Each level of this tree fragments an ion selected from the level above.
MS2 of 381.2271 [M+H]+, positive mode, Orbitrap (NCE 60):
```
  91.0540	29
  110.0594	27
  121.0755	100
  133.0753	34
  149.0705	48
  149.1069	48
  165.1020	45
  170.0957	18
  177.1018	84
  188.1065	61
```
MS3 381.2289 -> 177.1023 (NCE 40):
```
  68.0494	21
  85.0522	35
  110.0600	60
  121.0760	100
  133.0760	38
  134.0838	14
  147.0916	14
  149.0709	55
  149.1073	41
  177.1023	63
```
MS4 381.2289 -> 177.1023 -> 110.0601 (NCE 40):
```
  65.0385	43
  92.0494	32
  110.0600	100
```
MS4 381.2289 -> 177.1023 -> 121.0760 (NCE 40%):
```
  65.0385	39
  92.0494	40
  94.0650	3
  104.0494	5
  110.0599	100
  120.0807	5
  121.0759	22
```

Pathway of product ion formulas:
C22H29N4O2+ -(C12H16N2O)-> C10H13N2O+ -(C4H5N)-> C6H8NO+
C22H29N4O2+ -(C12H16N2O)-> C10H13N2O+ -(C3H4O)-> C7H9N2+
Question: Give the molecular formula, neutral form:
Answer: C22H28N4O2
Question: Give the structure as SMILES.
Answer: O=C(NCc1cccnc1N1CCOCC1)N1CCCC1Cc1ccccc1
